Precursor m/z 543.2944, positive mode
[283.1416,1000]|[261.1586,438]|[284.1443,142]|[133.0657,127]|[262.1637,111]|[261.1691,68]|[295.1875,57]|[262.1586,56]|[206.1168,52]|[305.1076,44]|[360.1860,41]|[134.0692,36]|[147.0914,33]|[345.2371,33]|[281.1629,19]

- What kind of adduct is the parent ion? [2M+Na]+
- If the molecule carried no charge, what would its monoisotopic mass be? 260.1525
- Which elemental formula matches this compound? C15H20N2O2
- Annotate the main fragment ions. 283.1416 C15H20N2NaO2+, 133.0657 C9H9O+
- Give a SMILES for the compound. Cc1cccc(C(=O)N2CCC(CC(N)=O)C2)c1C
- Identify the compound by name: 2-[1-(2,3-dimethylbenzoyl)pyrrolidin-3-yl]acetamide
- Which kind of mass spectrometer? Bruker timsTOF Pro 2
- CE: 20/40/60 eV combined
- CCS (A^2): 228.1
